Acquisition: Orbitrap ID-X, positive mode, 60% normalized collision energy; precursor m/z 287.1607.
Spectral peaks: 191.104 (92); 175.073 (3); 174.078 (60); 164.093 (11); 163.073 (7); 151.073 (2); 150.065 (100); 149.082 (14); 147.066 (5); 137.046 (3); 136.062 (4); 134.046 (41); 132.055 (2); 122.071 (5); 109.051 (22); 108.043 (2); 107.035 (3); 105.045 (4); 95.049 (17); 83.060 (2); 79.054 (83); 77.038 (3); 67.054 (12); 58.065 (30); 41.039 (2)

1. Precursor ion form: [M+H]+
2. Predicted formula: C14H18N6O
3. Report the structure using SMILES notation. Nc1nc(NC2CC2)c2ncn(C3C=CC(CO)C3)c2n1
4. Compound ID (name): abacavir
